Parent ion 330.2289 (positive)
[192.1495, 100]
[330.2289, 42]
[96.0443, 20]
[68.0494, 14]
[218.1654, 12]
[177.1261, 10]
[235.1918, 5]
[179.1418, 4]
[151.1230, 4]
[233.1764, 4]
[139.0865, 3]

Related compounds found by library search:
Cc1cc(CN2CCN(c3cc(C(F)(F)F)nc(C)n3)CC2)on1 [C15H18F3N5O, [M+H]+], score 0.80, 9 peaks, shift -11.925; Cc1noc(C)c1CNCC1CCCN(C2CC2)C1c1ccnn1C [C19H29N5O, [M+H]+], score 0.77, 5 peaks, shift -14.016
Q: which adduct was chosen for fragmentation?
[M+H]+
Write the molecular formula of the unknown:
C18H27N5O
Precursor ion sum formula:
C18H28N5O+
Hydrogen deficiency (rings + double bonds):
8
Report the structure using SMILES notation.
Cc1nc(N2CCN(Cc3coc(C)n3)CC2)cc(C(C)(C)C)n1
MS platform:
Orbitrap ID-X
Which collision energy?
NCE 45%
